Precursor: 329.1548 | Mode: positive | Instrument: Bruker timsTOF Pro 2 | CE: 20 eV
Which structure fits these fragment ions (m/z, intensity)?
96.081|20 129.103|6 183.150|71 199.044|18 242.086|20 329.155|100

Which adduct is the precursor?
[M+H]+
MONOISOTOPIC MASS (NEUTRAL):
328.1466
State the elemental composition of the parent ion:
C15H23ClFN4O+
Assigned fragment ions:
242.086 C11H14ClFN3+, 199.044 C9H9ClFN2+, 183.150 C10H19N2O+, 129.103 C6H13N2O+, 96.081 C6H10N+
Best-fit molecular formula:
C15H22ClFN4O
Hydrogen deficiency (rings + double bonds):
6
Can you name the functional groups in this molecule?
amide; tertiary amine; pyridine; piperidine; aryl fluoride; aryl chloride
What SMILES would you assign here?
CCCNC(=O)CN1CCC(Nc2ncc(Cl)cc2F)CC1
